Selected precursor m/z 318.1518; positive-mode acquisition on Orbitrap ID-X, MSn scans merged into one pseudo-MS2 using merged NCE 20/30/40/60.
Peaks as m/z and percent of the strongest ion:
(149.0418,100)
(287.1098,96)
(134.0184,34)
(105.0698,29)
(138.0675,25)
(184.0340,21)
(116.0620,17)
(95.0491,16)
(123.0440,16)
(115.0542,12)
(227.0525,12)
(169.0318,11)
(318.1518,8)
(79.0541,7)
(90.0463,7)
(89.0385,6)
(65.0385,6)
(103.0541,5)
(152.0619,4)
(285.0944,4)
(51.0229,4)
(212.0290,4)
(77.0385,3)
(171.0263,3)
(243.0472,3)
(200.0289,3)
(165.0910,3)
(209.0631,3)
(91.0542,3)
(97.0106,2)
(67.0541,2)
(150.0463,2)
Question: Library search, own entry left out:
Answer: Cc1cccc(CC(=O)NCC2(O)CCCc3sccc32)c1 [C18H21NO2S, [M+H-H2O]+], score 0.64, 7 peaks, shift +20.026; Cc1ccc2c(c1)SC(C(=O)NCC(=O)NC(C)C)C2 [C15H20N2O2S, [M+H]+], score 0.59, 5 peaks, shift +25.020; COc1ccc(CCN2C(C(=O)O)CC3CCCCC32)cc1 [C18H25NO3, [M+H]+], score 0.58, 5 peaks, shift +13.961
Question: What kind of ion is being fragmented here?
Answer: [M+H]+
Question: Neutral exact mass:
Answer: 317.1449
Question: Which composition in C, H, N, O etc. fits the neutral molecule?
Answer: C18H23NO2S
Question: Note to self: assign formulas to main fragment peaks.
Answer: 287.1098 C17H19O2S+, 149.0418 C9H9S+, 138.0675 C8H10O2+
Question: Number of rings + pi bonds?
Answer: 8
Question: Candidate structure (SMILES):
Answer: CNC(C)Cc1ccccc1Sc1ccc(OC)c(OC)c1
